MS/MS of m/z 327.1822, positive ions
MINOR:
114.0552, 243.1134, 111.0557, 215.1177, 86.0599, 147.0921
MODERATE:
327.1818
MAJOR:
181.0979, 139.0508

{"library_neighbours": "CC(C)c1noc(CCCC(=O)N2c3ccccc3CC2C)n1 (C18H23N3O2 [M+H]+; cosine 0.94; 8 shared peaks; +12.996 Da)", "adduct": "[M+H]+", "formula": "C18H22N4O2", "fragments": "243.1134 C14H15N2O2+, 215.1177 C13H15N2O+, 181.0979 C9H13N2O2+, 139.0508 C6H7N2O2+, 111.0557 C5H7N2O+", "rdbe": "10", "smiles": "O=C(CCCc1nc(C(C)C)no1)N(CCC#N)c1ccccc1", "instrument": "Bruker timsTOF Pro 2", "collision_energy": "20 eV", "ccs": "174.7"}
